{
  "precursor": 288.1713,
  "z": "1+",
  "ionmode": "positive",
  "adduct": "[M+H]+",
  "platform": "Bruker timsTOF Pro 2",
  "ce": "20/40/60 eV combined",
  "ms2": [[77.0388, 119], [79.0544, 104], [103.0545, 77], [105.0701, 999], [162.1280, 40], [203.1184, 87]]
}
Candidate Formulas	C16H21N3O2 (+2.3 ppm), C11H22ClN7 (+5.2 ppm), C11H21F4N3O (+6.8 ppm), C13H25N3O2S (-9.5 ppm); 14 CHNOPSFCl formulas within 10 ppm
Formula	C16H21N3O2
Precursor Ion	C16H22N3O2+
Fragments	203.1184 C12H15N2O+; 105.0701 C8H9+; 103.0545 C8H7+; 79.0544 C6H7+; 77.0388 C6H5+
Rdbe	8
Name	N-(3-methyl-1,2-oxazol-5-yl)-2-{methyl[(4-methylphenyl)methyl]amino}propanamide
Smiles	Cc1ccc(CN(C)C(C)C(=O)Nc2cc(C)no2)cc1
